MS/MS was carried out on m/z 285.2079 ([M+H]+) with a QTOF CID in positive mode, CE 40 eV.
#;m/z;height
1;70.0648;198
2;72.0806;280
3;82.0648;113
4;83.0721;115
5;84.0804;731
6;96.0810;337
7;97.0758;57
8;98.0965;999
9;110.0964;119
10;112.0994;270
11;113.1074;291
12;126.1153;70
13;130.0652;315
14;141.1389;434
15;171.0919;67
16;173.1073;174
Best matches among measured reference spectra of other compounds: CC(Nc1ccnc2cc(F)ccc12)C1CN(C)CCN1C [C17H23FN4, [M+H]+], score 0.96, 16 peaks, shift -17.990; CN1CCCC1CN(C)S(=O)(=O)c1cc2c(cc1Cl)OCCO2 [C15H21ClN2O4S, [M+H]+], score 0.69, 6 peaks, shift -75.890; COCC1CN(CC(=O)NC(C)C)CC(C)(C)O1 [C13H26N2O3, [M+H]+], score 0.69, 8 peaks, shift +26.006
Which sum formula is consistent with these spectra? C17H24N4
Assign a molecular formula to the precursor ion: C17H25N4+
Major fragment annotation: 141.1389 C8H17N2+, 130.0652 C9H8N+, 98.0965 C6H12N+, 96.0810 C6H10N+, 84.0804 C5H10N+
Structural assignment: CC(Nc1ccnc2ccccc12)C1CN(C)CCN1C
Substance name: N-[1-(1,4-dimethylpiperazin-2-yl)ethyl]quinolin-4-amine
